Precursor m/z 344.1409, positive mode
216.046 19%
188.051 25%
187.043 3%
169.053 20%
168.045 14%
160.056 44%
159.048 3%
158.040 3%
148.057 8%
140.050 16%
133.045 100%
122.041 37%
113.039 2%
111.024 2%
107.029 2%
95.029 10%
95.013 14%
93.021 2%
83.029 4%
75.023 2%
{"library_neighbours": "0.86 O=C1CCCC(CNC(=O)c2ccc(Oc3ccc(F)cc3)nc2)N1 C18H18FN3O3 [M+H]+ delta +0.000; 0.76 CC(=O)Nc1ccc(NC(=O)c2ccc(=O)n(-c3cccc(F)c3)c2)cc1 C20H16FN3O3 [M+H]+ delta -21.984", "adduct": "[M+H]+", "candidate_formulas": "C18H18FN3O3 (+1.2 ppm), C13H21F4N3OS (-1.5 ppm), C13H21N5O4S (+6.4 ppm), C16H17F4N3O (+8.3 ppm); 57 CHNOPSFCl formulas within 10 ppm", "formula": "C18H18FN3O3", "smiles": "O=C1CCCC(CNC(=O)c2ccc(Oc3ccccc3F)nc2)N1", "instrument": "Bruker timsTOF Pro 2", "collision_energy": "60 eV", "ccs": "190.8"}
